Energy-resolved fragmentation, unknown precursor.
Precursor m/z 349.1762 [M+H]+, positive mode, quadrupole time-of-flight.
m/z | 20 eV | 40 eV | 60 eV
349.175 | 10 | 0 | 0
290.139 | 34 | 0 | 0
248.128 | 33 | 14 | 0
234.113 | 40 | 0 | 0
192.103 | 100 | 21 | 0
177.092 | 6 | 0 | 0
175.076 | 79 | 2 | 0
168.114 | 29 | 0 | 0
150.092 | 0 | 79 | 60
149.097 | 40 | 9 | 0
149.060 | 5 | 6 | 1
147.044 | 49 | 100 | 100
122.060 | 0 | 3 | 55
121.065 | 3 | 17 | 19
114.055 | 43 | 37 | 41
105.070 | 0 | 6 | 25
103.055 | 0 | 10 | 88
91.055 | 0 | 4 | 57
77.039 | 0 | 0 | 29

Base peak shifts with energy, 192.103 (C11H14NO2+) first, then 147.044 (C9H7O2+) at the top of the ramp.
Determine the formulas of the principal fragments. 290.139 C16H20NO4+; 248.128 C14H18NO3+; 234.113 C13H16NO3+; 192.103 C11H14NO2+; 175.076 C11H11O2+; 150.092 C9H12NO+; 149.097 C10H13O+; 147.044 C9H7O2+
Identify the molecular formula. C18H24N2O5
SMILES: CCOc1ccccc1C(CC(=O)N1CCCC1C(=O)O)NC(C)=O
